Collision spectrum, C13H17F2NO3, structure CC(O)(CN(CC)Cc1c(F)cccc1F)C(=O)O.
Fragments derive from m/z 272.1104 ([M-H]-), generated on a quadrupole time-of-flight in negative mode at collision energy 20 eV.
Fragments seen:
m/z,rel_int [%]
84.082,2
93.015,3
113.021,8
124.032,4
128.072,100
130.051,19
208.115,4
252.105,8
272.109,26
